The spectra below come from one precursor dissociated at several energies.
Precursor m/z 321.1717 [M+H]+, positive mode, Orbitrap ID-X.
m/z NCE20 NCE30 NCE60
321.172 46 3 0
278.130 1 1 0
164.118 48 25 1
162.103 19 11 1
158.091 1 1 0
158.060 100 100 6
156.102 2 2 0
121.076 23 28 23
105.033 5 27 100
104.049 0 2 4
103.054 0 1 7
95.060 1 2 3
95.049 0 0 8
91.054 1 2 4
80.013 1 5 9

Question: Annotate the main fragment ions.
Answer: 164.118 C9H14N3+; 162.103 C9H12N3+; 158.060 C10H8NO+; 121.076 C7H9N2+
Question: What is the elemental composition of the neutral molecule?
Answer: C19H20N4O
Question: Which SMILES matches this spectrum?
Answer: c1ccc(-c2oncc2CN2CCN(c3ccccn3)CC2)cc1
Question: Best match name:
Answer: 1-[(5-PHENYL-1,2-OXAZOL-4-YL)METHYL]-4-(PYRIDIN-2-YL)PIPERAZINE
